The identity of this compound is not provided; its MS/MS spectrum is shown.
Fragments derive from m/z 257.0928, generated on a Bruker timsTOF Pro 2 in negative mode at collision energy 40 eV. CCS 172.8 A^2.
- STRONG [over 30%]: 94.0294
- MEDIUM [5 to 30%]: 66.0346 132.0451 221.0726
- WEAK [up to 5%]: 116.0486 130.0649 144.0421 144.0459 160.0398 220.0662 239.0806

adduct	[M-H]-
formula	C14H14N2O3
smiles	Cc1ccc(CO)cc1NC(=O)c1cc[nH]c(=O)c1
